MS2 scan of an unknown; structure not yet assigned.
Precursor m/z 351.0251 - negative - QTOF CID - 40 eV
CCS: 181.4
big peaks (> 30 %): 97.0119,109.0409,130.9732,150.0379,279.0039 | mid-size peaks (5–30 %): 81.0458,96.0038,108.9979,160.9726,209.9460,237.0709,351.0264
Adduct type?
[M-H]-
Formula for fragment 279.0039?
C9H12ClN2O2S2-
Molecular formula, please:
C12H17ClN2O4S2
Groups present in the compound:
sulfonamide; carbamate; pyrrolidine; thiophene; aryl chloride
Enter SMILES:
CCOC(=O)N1CCC(NS(=O)(=O)c2cc(C)c(Cl)s2)C1
